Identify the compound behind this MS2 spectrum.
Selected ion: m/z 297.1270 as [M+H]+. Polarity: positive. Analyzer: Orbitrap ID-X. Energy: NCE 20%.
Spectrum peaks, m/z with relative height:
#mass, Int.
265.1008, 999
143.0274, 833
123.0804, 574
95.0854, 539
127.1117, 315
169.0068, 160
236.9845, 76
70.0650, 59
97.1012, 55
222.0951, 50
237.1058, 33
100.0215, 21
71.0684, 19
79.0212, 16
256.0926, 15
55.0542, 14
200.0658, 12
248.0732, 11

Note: [M+H]+ assumed; M = 297.1270 - 1.0073 = 296.1197 Da.
At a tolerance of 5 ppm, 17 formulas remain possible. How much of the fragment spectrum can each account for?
C14H20N2O3S +0.9 ppm, 97%
C13H22ClFO4 +2.2 ppm, 78%
C12H22FO5P +2.8 ppm, 93%
C11H21FN2O4S -3.0 ppm, 90%
C9H21ClN6OS +3.8 ppm, 97%
Coverage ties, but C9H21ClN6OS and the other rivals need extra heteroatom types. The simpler C14H20N2O3S is right (+0.9 ppm; RDBE 6).
Fragment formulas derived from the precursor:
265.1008 C13H17N2O2S+, loss of methanol (CH4O)
169.0068 C6H5N2O2S+, loss of C8H16O
143.0274 C5H7N2OS+, loss of C9H14O2
127.1117 C8H15O+, loss of C6H6N2O2S
123.0804 C8H11O+, loss of C6H10N2O2S
95.0854 C7H11+, loss of C7H10N2O3S
70.0650 C4H8N+, loss of C10H13NO3S
The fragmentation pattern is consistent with COC1(C(=O)Nc2csc(C(N)=O)c2)CCCCCC1, formula C14H20N2O3S.
